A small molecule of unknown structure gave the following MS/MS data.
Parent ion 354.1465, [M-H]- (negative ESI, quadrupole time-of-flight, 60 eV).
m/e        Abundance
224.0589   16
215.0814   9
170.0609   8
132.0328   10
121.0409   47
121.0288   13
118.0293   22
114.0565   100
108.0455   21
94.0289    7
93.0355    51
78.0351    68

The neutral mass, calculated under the [M-H]- assumption, is 354.1465 + 1.0073 = 355.1538 Da.
Candidates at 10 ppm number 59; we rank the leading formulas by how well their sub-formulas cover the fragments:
C19H21N3O4 +1.6 ppm, 100%
C16H22FN3O5 -1.6 ppm, 100%
C17H18FN7O -5.4 ppm, 100%
Result: C19H21N3O4 (+1.6 ppm, RDBE 11). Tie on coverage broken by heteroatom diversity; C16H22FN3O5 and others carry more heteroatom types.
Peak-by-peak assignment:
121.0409 C6H5N2O-, loss of C13H15NO3
118.0293 C7H4NO-, loss of C12H16N2O3
108.0455 C6H6NO-, loss of C13H14N2O3
93.0355 C6H5O-, loss of C13H15N3O3
78.0351 C5H4N-, loss of C14H16N2O4
Proposed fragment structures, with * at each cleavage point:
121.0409 *NCc1cccnc1O*
108.0455 *c1cccnc1OC
93.0355 *c1ccccc1O
78.0351 *c1cccnc1*
Spectrum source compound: COc1ncccc1CNC(=O)C1CCCN1C(=O)c1ccccc1O, C19H21N3O4.
